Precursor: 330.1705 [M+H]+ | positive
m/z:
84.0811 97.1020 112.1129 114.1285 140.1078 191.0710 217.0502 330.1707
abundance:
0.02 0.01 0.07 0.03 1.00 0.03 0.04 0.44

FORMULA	C19H23NO4
FRAGMENTS	217.0502 C12H9O4+, 191.0710 C11H11O3+, 140.1078 C8H14NO+, 112.1129 C7H14N+
NAME	4-[2-(2-ethylpiperidin-1-yl)-2-oxoethyl]-7-methoxy-2H-chromen-2-one
SMILES	CCC1CCCCN1C(=O)Cc1cc(=O)oc2cc(OC)ccc12
INSTRUMENT	Bruker timsTOF Pro 2
COLLISION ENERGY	20 eV
CCS	181.8
